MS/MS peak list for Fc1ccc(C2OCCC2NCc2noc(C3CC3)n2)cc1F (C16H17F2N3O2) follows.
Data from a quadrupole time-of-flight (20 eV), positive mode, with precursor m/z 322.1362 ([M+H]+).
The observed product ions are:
212.089 100
183.063 78
168.063 67
254.111 54
127.036 42
142.047 37
224.100 36
181.098 35
236.100 31
113.072 20
198.073 19
292.126 15
163.087 13
304.126 13
184.094 12
194.079 11
